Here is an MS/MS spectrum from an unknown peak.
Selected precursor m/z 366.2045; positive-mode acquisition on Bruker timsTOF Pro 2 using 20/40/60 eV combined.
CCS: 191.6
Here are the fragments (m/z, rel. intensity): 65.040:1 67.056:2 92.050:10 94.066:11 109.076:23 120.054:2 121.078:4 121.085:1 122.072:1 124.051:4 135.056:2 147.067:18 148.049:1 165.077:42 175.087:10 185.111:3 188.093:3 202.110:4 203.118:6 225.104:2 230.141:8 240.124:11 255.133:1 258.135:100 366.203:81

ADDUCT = [M+H]+
FORMULA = C19H23N7O
SMILES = Cc1cccc(NC(=O)C2CCCN(c3nc(C)nc4c3cnn4C)C2)n1
NAME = 1-{1,6-dimethyl-1H-pyrazolo[3,4-d]pyrimidin-4-yl}-N-(6-methylpyridin-2-yl)piperidine-3-carboxamide
